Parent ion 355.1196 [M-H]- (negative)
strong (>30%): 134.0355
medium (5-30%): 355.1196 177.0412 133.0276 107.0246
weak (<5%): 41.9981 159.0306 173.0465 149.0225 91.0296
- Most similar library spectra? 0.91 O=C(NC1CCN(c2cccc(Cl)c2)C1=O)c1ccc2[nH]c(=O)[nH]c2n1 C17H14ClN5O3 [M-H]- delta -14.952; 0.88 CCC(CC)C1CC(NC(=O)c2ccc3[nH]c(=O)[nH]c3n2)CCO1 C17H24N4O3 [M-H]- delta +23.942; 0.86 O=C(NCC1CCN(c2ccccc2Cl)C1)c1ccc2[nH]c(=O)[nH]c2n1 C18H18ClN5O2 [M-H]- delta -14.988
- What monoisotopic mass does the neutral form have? 356.1273
- what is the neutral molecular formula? C21H16N4O2
- Deduced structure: O=C(c1ccc2[nH]c(=O)[nH]c2n1)N1Cc2ccccc2-c2ccccc2C1
- Instrument: Orbitrap ID-X
- CE: NCE 45
